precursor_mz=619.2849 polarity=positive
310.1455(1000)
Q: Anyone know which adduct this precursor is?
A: [2M+H]+
Q: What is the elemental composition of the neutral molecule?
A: C16H20FNO4
Q: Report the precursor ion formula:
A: C32H41F2N2O8+
Q: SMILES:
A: O=C(CCc1ccc2c(c1)OCCO2)N1CC(F)CC1CO
Q: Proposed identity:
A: 3-(2,3-dihydro-1,4-benzodioxin-6-yl)-1-[(2S,4S)-4-fluoro-2-(hydroxymethyl)pyrrolidin-1-yl]propan-1-one
Q: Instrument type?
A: Bruker timsTOF Pro 2
Q: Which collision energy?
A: 20 eV
Q: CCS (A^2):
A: 242.7
